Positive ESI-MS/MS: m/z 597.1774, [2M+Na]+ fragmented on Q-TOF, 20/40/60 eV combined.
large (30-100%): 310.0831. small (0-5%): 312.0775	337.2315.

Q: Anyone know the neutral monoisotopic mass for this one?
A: 287.0940
Q: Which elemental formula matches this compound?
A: C11H17N3O4S
Q: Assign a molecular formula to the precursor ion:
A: C22H34N6NaO8S2+
Q: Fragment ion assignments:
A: 310.0831 C11H17N3NaO4S+
